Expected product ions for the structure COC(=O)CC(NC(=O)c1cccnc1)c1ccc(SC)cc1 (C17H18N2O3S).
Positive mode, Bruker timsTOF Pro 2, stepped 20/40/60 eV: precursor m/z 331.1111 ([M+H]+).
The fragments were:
strong (>30%): 331.112 [C17H19N2O3S+] 167.053 [C9H11OS+] 123.056 [C6H7N2O+]
medium (5-30%): 209.064 [C11H13O2S+] 152.029 80.050 [C5H6N+] 151.022 257.075 [C14H13N2OS+] 78.034 [C5H4N+] 106.029 [C6H4NO+] 133.040 [C7H5N2O+]
weak (<5%): 150.045 224.074 [C11H14NO2S+] 108.045 [C6H6NO+] 96.045
CCS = 189.7
